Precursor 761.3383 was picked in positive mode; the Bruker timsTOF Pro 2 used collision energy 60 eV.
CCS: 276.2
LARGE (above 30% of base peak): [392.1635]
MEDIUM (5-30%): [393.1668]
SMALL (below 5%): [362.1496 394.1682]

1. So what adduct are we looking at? [2M+Na]+
2. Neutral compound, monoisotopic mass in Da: 369.1740
3. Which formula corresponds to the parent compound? C22H24FNO3
4. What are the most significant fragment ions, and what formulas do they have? 392.1635 C22H24FNNaO3+
